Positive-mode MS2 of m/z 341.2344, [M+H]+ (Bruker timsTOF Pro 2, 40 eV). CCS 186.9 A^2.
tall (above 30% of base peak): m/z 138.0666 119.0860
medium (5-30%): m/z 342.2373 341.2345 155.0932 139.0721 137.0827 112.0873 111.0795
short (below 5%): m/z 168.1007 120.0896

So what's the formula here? C20H28N4O
Equivalents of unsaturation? 9
Which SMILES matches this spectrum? c1(C2(CNC(=O)c3c(C)nn(C)c3N)CCCC2)ccc(C)cc1C
Title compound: 5-amino-N-{[1-(2,4-dimethylphenyl)cyclopentyl]methyl}-1,3-dimethyl-1H-pyrazole-4-carboxamide
